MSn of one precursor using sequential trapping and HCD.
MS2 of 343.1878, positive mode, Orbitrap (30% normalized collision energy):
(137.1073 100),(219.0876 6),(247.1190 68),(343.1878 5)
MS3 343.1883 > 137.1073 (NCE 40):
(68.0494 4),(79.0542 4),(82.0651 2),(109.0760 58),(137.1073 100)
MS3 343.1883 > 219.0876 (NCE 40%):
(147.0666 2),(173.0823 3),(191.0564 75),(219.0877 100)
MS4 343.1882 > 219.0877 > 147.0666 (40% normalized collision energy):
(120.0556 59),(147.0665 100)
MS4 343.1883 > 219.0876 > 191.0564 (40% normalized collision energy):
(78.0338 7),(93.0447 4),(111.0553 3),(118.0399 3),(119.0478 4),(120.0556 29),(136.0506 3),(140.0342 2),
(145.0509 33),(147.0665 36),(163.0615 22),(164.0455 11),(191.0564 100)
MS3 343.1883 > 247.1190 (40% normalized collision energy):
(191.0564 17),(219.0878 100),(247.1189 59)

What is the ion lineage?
C17H23N6O2+ -(C9H10N4O2)-> C8H13N2+
C17H23N6O2+ -(C7H12N2)-> C10H11N4O2+ -(C3H4O2)-> C7H7N4+
C17H23N6O2+ -(C7H12N2)-> C10H11N4O2+ -(C2H4)-> C8H7N4O2+
C17H23N6O2+ -(C5H8N2)-> C12H15N4O2+
1. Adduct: [M+H]+
2. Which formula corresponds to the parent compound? C17H22N6O2
3. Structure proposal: CCn1c(NCCCn2nc(C)cc2C)nc2cc(C(=O)O)cnc21
